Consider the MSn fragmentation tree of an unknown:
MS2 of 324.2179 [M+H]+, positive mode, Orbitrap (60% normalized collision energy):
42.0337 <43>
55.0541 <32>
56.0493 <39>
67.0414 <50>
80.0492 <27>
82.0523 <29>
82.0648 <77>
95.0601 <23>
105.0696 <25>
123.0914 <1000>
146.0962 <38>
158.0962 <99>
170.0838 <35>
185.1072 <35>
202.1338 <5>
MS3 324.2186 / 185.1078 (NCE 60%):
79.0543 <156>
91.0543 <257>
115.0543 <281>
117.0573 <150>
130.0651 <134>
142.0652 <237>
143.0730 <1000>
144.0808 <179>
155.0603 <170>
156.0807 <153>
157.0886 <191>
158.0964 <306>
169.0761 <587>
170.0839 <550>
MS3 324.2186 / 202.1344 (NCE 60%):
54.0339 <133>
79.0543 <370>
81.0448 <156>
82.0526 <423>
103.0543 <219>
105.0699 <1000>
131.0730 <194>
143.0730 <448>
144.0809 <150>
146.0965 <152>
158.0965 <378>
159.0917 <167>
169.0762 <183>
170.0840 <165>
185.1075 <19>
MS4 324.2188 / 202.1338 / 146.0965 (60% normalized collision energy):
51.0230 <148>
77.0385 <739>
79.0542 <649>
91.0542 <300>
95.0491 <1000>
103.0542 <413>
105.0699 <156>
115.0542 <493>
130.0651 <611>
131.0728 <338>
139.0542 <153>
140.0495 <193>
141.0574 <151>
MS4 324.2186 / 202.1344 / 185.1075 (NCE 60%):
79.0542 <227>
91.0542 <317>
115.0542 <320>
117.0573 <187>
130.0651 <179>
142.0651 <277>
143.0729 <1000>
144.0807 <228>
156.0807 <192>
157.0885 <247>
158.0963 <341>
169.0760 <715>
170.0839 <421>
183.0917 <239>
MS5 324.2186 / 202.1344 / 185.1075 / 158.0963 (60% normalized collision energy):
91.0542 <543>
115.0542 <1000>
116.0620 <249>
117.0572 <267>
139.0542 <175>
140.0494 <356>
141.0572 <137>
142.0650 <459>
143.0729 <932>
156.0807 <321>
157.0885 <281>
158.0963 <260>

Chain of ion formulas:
C19H26N5+, minus C7H13N3 gives C12H13N2+
C19H26N5+, minus C7H10N2 gives C12H16N3+, minus C2H4N2 gives C10H12N+
C19H26N5+, minus C7H10N2 gives C12H16N3+, minus H3N gives C12H13N2+, minus CHN gives C11H12N+
{"formula": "C19H25N5", "smiles": "Cc1ccc(C)c(-n2ncc(NC(C)c3cc(C)n(C)n3)c2C)c1"}
